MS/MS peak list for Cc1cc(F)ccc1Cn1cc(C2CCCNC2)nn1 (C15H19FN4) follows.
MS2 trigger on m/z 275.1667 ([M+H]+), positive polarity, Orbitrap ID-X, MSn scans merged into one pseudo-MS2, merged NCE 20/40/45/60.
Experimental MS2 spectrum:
m/z:
51.0229 53.0385 75.0228 77.0385 83.0290 95.0490 97.0447 103.0541 105.0446 123.0602 275.1668
rel. int.:
10 3 6 8 2 23 5 21 4 100 49
label:
[C4H3+] [C4H5+] [C6H3+] [C6H5+] - - [C6H6F+] [C8H7+] [C6H5N2+] [C8H8F+] [C15H20FN4+]
